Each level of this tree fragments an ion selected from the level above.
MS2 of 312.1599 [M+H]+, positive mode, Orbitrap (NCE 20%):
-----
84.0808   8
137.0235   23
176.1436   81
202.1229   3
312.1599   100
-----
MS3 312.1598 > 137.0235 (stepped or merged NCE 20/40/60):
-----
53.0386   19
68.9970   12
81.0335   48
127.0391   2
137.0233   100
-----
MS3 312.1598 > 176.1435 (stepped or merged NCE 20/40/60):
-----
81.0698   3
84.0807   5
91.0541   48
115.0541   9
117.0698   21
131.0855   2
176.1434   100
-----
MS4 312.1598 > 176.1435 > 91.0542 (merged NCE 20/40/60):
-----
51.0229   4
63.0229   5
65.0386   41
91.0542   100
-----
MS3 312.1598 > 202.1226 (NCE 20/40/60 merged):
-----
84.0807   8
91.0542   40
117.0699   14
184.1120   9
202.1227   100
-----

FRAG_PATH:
C19H22NO3+ -(C12H17N)-> C7H5O3+
C19H22NO3+ -(C7H4O3)-> C12H18N+ -(C5H11N)-> C7H7+
C19H22NO3+ -(C6H6O2)-> C13H16NO+
{"formula": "C19H21NO3", "smiles": "O=C(c1ccc(O)cc1O)N1CCCCC1Cc1ccccc1"}
